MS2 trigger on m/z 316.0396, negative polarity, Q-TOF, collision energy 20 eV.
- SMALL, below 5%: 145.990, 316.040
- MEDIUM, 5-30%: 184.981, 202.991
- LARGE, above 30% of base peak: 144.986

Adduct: [M-H]-
Formula: C13H13ClFNO5
Smiles: O=C(O)C1COCCN1C(=O)COc1ccc(F)cc1Cl
